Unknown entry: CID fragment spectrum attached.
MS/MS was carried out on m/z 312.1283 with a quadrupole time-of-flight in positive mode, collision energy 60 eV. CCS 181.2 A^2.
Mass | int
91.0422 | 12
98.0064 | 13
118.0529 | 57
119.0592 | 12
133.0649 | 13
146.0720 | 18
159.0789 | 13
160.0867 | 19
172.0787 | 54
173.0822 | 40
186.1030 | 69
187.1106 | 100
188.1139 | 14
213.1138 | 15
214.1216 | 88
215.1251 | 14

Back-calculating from [M+H]+, 312.1283 - 1.0073 yields a neutral mass of 311.1210 Da.
Taking C16H17N5S from the 36 candidates at 10 ppm (+1.8 ppm error, RDBE 11).
Diagnostic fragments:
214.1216 C12H14N4+, loss of C4H4NS
213.1138 C12H13N4+, loss of C4H5NS
187.1106 C11H13N3+, loss of C5H5N2S
186.1030 C11H12N3+, loss of C5H6N2S
173.0822 C9H9N4+, loss of C7H9NS
159.0789 C9H9N3+, loss of C7H9N2S
98.0064 C4H4NS+, loss of C12H14N4
91.0422 C6H5N+, loss of C10H13N4S
Conclusion: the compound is c1nscc1CNc1ccc(-c2nnc3n2CCCC3)cc1, formula C16H17N5S.
